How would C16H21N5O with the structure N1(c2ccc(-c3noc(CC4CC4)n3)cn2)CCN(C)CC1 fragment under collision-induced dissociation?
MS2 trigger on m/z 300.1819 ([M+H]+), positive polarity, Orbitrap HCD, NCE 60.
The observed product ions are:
(58.0648,11)
(119.0601,5)
(136.0504,4)
(137.0343,5)
(144.0555,5)
(146.0711,100)
(161.0821,39)
(162.0661,96)
(172.0870,6)
(188.0819,5)
(202.0851,7)
(243.1247,18)
